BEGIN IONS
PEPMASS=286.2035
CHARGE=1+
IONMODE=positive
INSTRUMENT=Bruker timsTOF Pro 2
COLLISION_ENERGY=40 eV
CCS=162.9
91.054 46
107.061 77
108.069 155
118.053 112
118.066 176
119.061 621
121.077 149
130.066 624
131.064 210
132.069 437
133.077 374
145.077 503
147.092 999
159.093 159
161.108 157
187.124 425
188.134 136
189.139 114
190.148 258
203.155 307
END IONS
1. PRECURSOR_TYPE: [M+H]+
2. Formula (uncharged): C16H23N5
3. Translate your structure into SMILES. Cn1nncc1CNc1ccccc1N1CCCCCC1
